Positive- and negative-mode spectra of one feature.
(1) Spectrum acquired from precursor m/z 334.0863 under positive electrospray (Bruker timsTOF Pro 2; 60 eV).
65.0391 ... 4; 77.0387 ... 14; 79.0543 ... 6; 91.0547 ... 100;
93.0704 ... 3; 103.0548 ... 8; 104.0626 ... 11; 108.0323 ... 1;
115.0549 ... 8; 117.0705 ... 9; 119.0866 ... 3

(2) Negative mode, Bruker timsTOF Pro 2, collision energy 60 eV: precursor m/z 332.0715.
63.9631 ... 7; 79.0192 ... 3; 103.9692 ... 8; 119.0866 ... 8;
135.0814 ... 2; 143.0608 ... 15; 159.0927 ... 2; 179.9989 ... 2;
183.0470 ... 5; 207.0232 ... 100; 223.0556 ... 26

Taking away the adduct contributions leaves 333.0790 from 334.0863 as [M+H]+; 333.0788 from 332.0715 as [M-H]-.
{"formula": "C15H15N3O4S", "fragments": "from the [M+H]+ precursor, 117.0705 C9H9+, 104.0626 C8H8+, 103.0548 C8H7+, 91.0547 C7H7+, 77.0387 C6H5+", "smiles": "CC(C)c1ccc(S(=O)(=O)Nc2nnc(-c3ccco3)o2)cc1"}
